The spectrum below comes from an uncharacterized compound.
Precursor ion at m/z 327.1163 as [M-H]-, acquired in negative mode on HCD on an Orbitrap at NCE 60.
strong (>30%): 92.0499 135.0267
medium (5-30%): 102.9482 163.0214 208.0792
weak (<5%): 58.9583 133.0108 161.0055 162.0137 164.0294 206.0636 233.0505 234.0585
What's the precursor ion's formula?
C18H19N2O2S-
Major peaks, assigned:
208.0792 C11H14NOS-, 206.0636 C11H12NOS-, 164.0294 C9H8OS-, 163.0214 C9H7OS-, 162.0137 C9H6OS-, 135.0267 C8H7S-, 92.0499 C6H6N-
Assign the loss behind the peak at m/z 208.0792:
C7H5NO
Which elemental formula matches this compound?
C18H20N2O2S
Rings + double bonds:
10
List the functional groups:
amide, benzene ring, thiophene
Proposed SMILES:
CN(C)C(=O)c1cc2c(s1)CCC(C(=O)Nc1ccccc1)C2
Molecule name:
N2,N2-DIMETHYL-N5-PHENYL-4,5,6,7-TETRAHYDRO-1-BENZOTHIOPHENE-2,5-DICARBOXAMIDE
